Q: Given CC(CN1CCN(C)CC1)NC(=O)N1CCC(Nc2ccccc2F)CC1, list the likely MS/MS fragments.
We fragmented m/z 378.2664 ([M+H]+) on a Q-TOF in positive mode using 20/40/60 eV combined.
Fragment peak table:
INTENSE, > 30 % at m/z 184.1457 [C9H18N3O+].
MODERATE, 5–30 % at m/z 113.0719 [C5H9N2O+], 127.0876 [C6H11N2O+], 167.1185 [C9H15N2O+], 278.1669 [C15H21FN3O+], 378.2663 [C20H33FN5O+].
FAINT, ≤ 5 % at m/z 84.0815 [C5H10N+], 195.1302 [C11H16FN2+].
CCS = 198.7
